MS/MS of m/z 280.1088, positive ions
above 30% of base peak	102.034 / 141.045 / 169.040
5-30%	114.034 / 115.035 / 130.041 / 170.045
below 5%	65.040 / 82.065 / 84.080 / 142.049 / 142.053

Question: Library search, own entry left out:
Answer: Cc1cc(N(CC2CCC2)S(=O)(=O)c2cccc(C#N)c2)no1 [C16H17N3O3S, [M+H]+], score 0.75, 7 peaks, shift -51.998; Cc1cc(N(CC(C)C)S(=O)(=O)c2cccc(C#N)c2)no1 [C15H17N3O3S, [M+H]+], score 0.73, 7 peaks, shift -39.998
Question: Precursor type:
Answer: [M+H-H2O]+
Question: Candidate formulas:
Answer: C13H16FN3O4 (-1.3 ppm), C16H15N3O3 (+2.5 ppm), C14H17F2N3S (+3.2 ppm), C10H17F2N3O5 (-5.2 ppm); 32 CHNOPSFCl formulas within 10 ppm
Question: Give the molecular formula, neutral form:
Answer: C16H15N3O3
Question: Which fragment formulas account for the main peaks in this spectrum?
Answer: 169.040 C10H5N2O+; 141.045 C9H5N2+; 102.034 C7H4N+
Question: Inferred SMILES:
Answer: CN(C(=O)c1cc(-c2cccc(C#N)c2)no1)C1CC(O)C1
Question: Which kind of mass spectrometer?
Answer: Bruker timsTOF Pro 2
Question: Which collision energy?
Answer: 40 eV
Question: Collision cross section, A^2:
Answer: 172.2
